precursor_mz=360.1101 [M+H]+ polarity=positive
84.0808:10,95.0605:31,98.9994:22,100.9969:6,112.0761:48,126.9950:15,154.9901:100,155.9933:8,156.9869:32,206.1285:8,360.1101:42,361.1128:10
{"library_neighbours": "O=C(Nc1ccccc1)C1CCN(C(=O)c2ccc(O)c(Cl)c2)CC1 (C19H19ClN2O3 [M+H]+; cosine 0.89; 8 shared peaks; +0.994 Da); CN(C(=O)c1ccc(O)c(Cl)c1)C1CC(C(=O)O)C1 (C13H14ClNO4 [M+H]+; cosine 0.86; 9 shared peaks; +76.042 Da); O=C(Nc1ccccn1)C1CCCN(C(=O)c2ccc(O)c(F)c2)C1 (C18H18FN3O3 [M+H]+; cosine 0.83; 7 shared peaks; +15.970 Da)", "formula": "C18H18ClN3O3", "smiles": "O=C(Nc1ccccn1)C1CCN(C(=O)c2ccc(O)c(Cl)c2)CC1", "instrument": "Bruker timsTOF Pro 2", "collision_energy": "20/40/60 eV combined", "ccs": "179.7"}
